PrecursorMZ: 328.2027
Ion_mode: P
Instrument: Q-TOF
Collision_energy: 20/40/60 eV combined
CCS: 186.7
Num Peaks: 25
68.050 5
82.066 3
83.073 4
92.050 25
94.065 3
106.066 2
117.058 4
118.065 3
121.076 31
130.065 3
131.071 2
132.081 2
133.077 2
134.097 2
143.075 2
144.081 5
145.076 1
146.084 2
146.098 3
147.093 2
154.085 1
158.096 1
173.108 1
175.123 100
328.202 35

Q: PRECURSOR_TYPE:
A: [M+H]+
Q: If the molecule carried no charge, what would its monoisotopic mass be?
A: 327.1947
Q: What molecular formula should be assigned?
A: C19H25N3O2
Q: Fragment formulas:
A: 175.123 C11H15N2+, 121.076 C7H9N2+, 92.050 C6H6N+
Q: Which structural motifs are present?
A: methoxy, tertiary amine, aniline nitrogen, benzene ring, pyridine, piperidine
Q: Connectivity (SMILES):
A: COc1cc(NC2CCN(Cc3ccccn3)CC2)cc(OC)c1
Q: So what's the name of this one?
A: N-(3,5-dimethoxyphenyl)-1-[(pyridin-2-yl)methyl]piperidin-4-amine
